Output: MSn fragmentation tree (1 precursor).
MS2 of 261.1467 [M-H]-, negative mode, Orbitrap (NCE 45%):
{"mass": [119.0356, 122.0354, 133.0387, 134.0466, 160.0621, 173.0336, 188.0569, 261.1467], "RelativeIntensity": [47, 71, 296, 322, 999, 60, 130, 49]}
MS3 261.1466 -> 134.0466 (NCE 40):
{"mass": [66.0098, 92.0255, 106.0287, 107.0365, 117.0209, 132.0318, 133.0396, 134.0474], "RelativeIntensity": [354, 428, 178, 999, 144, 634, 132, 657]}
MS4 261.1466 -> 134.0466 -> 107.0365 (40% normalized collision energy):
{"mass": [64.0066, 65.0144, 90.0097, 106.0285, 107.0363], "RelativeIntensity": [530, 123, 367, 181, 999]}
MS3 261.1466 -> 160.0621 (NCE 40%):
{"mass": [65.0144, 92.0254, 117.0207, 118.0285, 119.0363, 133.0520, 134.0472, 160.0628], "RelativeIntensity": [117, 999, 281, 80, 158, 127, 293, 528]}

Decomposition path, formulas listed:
C12H17N6O- -(C7H13NO)-> C5H4N5- -(CHN)-> C4H3N4-
C12H17N6O- -(C5H11NO)-> C7H6N5-
1. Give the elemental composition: C12H18N6O
2. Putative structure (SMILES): CC(Nc1ncnc2nc[nH]c12)C(=O)NC(C)(C)C
